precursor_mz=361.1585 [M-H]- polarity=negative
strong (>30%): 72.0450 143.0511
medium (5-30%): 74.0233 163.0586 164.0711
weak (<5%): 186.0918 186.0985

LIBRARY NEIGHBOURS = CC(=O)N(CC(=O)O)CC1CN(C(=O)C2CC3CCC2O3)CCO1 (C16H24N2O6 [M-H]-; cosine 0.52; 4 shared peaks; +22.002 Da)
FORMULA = C16H24F2N2O5
PRECURSOR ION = C16H23F2N2O5-
SMILES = CC(=O)N(CC(=O)O)CC1CN(C(=O)C2CCC(F)(F)CC2)CCO1
INSTRUMENT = Bruker timsTOF Pro 2
COLLISION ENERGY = 60 eV
CCS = 178.3
